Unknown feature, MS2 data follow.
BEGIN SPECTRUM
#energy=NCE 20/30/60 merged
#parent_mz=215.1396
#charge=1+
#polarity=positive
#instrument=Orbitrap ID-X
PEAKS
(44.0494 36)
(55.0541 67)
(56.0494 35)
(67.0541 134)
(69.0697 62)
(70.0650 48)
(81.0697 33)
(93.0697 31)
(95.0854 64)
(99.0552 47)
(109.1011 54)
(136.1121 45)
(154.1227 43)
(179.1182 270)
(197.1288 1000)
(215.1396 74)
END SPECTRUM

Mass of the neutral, [M+H]+ basis: 215.1396 - 1.0073 = 214.1323 Da
Only C10H18N2O3 fits within 5 ppm (+2.7 ppm, RDBE 3).
Product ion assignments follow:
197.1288 C10H17N2O2+, loss of water (H2O)
179.1182 C10H15N2O+, loss of two waters (H4O2)
109.1011 C8H13+, loss of C2H6N2O3
95.0854 C7H11+, loss of C3H8N2O3
69.0697 C5H9+, loss of C5H10N2O3
67.0541 C5H7+, loss of C5H12N2O3
55.0541 C4H7+, loss of C6H12N2O3
Annotation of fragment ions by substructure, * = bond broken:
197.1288 *C(=O)CCCCCC1NC(=O)NC1C
69.0697 *CCCCC*
67.0541 *CCCCC*
Biosynthetic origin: Alkaloids; Histidine alkaloids
Organism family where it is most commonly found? Enterobacteriaceae
What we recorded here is d-Desthiobiotin, with formula C10H18N2O3 and SMILES CC1NC(=O)NC1CCCCCC(=O)O.
